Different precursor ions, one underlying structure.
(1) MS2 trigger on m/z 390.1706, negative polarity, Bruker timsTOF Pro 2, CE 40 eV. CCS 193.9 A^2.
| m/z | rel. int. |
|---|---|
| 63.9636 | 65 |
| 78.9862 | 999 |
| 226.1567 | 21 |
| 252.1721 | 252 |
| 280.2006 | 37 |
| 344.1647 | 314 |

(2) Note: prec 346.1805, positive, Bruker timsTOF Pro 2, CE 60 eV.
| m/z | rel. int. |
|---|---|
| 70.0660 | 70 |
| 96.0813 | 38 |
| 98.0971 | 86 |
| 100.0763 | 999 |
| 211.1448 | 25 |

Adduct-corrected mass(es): 345.1724 from 390.1706 as [M+HCOO]-, 345.1732 from 346.1805 as [M+H]+.
1. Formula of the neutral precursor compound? C15H27N3O4S
2. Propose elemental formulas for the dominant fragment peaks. from the [M+HCOO]- precursor, 344.1647 C15H26N3O4S-, 280.2006 C15H26N3O2-, 252.1721 C13H22N3O2-, 78.9862 CH3O2S-, 63.9636 O2S-
3. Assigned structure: O=C(NC1CCS(=O)(=O)C1)N1CCCC(CN2CCOCC2)C1
4. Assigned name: (3R)-N-(1,1-dioxo-1lambda6-thiolan-3-yl)-3-[(morpholin-4-yl)methyl]piperidine-1-carboxamide
